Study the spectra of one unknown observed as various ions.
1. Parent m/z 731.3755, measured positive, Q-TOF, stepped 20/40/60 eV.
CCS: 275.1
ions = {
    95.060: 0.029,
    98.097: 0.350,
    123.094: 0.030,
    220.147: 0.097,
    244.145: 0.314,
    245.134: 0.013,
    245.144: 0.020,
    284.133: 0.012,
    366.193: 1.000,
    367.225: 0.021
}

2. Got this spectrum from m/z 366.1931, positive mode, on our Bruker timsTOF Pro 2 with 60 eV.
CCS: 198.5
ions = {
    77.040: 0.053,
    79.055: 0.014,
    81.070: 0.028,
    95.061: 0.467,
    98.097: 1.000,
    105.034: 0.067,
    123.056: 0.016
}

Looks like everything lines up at 365.1841 from 731.3755 as [2M+H]+; 365.1858 from 366.1931 as [M+H]+ neutral.
Q: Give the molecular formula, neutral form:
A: C20H23N5O2
Q: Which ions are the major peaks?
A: from the [M+H]+ precursor, 105.034 C7H5O+, 98.097 C6H12N+, 95.061 C5H7N2+, 77.040 C6H5+
Q: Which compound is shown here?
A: 2-(1-methyl-1H-pyrazol-4-yl)-1-[2-(5-phenyl-1,2,4-oxadiazol-3-yl)azepan-1-yl]ethan-1-one
Q: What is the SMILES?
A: Cn1cc(CC(=O)N2CCCCCC2c2noc(-c3ccccc3)n2)cn1
